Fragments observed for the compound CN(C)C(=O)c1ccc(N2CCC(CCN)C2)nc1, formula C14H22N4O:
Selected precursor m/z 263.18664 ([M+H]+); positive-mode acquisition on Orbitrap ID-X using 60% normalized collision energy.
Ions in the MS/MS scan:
m/z       Abundance annotation
41.03876  5         C3H5+
44.04966  7         C2H6N+
56.04961  10        C3H6N+
69.06998  17        C5H9+
70.06523  7         C4H8N+
72.04449  22        C3H6NO+
98.09655  100       C6H12N+
121.03974 20        C6H5N2O+
135.05536 11        C7H7N2O+
149.07102 6         C8H9N2O+
173.07118 11        C10H9N2O+
178.09774 8         C9H12N3O+
